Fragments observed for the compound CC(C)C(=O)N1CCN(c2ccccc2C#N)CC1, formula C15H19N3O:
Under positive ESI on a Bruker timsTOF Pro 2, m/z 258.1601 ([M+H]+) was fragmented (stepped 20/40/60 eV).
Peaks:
MAJOR [30-100%]:
188.119
MODERATE [5-30%]:
133.077, 144.080, 145.077, 171.092, 258.161
MINOR [0-5%]:
159.092, 186.103
Collision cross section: 159.8
